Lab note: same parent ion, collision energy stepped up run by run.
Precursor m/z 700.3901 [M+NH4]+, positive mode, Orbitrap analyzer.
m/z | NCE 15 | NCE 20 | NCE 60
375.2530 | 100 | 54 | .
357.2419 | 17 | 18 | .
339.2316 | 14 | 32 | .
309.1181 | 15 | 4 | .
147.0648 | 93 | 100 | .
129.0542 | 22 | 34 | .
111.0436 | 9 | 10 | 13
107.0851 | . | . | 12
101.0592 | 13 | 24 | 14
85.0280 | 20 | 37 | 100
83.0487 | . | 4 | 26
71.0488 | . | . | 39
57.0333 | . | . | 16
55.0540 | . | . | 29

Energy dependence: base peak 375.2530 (C23H35O4+) at low CE -> 85.0280 (C4H5O2+) at high CE.
- Proposed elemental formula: C35H54O13
- Connectivity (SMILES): CC1OC(OC2CCC3(C)C(CCC4C3CCC3(C)C(C5=CC(=O)OC5)CCC43O)C2)C(OC2OC(CO)C(O)C(O)C2O)C(O)C1O
